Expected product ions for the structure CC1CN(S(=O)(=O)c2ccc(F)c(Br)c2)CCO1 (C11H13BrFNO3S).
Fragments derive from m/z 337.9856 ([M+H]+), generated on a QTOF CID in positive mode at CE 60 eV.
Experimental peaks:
WEAK (0-5%)	89.0357
MEDIUM (5-30%)	200.9468	94.0295	94.0250
STRONG (30-100%)	172.9404 [C6H3BrF+]	94.0219 [C6H3F+]
Ion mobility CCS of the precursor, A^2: 160.5
